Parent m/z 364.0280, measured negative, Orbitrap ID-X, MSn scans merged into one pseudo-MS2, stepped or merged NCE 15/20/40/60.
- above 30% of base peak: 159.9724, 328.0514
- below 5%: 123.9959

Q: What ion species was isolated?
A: [M+Cl]-
Q: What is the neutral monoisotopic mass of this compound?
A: 329.0585
Q: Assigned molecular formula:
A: C15H17Cl2NO3
Q: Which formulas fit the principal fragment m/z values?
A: 328.0514 C15H16Cl2NO3-, 159.9724 C6H4Cl2N-, 123.9959 C6H3ClN-
Q: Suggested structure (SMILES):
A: CC1CC(CC(C)C(=O)Nc2cc(Cl)ccc2Cl)C(=O)O1
